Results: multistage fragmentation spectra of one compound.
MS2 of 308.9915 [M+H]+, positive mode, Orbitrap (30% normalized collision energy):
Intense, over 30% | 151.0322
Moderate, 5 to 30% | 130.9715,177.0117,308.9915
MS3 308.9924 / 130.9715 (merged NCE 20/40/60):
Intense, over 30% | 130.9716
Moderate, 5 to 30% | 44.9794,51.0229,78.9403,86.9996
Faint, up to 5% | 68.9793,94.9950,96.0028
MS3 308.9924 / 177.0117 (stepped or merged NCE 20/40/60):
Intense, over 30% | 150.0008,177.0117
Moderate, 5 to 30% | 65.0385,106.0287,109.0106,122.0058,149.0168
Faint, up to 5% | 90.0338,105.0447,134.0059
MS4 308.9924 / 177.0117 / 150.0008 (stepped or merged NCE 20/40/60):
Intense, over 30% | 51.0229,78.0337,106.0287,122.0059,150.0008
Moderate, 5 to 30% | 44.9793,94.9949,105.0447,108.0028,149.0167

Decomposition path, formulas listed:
C13H10ClN2OS2+, minus C8H6N2OS gives C5H4ClS+
C13H10ClN2OS2+, minus C5H5ClS gives C8H5N2OS+, minus CHN gives C7H4NOS+
Question: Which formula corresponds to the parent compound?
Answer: C13H9ClN2OS2
Question: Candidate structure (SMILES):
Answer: O=C(Cc1ccc(Cl)s1)Nc1nc2ccccc2s1
